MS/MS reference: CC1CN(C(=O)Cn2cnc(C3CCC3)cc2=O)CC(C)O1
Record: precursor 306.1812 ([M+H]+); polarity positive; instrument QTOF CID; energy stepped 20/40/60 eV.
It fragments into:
306.182 100 "C16H24N3O3+" | 278.150 18 "C14H20N3O3+" | 191.082 6 "C10H11N2O2+" | 163.087 4 "C9H11N2O+" | 163.051 9 "C8H7N2O2+" | 156.102 2 "C8H14NO2+" | 135.056 9 "C7H7N2O+" | 128.108 29 "C7H14NO+" | 124.076 4 "C7H10NO+" | 114.092 6 "C6H12NO+" | 110.097 4 "C7H12N+" | 96.045 10 "C5H6NO+" | 70.065 3 "C4H8N+"
